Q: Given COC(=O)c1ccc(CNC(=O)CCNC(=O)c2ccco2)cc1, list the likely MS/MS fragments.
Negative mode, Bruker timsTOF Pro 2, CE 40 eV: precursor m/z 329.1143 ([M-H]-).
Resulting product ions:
# mz,relative abundance [%]
148.0405,100
135.0449,46
191.0585,34
206.0818,32
104.0506,24
147.0687,19
134.0375,17
149.0598,13
132.0451,10
190.0507,7
164.0715,6
110.0263,3
218.0794,3
129.0553,2
